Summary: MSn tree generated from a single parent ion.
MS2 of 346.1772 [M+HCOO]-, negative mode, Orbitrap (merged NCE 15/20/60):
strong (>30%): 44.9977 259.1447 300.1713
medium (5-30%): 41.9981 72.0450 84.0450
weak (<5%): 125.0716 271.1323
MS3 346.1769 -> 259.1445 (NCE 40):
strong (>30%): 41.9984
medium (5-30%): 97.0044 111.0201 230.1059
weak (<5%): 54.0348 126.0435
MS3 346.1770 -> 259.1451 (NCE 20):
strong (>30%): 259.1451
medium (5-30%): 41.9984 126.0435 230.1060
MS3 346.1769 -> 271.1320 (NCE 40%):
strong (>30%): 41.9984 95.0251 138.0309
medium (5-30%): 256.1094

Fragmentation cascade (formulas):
C18H24N3O4- -(C3H7O2)-> C15H17N3O2-
Q: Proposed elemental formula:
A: C17H23N3O2
Q: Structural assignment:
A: CCc1onc(C)c1NC(=O)NC(C)c1cc(C)cc(C)c1
